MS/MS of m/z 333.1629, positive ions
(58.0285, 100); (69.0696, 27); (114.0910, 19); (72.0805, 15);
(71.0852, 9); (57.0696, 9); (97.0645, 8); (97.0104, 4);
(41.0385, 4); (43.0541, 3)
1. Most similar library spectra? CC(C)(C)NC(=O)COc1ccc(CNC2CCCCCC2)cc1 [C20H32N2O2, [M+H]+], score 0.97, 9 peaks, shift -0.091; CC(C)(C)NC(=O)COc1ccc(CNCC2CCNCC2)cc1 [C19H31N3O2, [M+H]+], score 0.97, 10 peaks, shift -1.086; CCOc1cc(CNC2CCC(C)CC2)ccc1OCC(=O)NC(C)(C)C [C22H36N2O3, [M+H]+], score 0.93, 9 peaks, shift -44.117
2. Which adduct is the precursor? [M+H]+
3. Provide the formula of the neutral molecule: C18H24N2O2S
4. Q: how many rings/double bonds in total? 8
5. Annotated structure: CC(C)(C)NC(=O)COc1ccc(CNCc2cccs2)cc1
6. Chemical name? N-(tert-butyl)-2-(4-{[(2-thienylmethyl)amino]methyl}phenoxy)acetamide
7. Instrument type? Orbitrap ID-X
8. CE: 60% (normalized)
